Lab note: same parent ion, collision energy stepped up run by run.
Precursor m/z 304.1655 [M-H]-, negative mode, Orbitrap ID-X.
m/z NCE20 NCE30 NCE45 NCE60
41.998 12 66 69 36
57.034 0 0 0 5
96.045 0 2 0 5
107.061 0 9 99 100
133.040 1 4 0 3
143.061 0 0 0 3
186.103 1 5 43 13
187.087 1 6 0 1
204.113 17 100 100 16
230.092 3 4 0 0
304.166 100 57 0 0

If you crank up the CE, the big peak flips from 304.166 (C16H22N3O3-) to 107.061 (C6H7N2-).
Fragments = 204.113 C11H14N3O-, 186.103 C11H12N3-, 107.061 C6H7N2-, 41.998 CNO-
Formula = C16H23N3O3
Smiles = CC(C)(C)OC(=O)N1CCC(C(=O)Nc2ccccc2N)C1
